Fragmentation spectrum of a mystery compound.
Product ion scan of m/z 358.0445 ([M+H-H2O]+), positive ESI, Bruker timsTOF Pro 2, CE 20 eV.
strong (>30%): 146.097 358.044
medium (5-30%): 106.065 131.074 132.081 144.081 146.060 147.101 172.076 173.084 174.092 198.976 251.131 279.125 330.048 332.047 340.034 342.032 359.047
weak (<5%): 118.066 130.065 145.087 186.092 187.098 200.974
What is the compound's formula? C18H18BrNO3. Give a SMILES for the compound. O=C(COc1ccc(Br)cc1CO)N1CCCc2ccccc21.
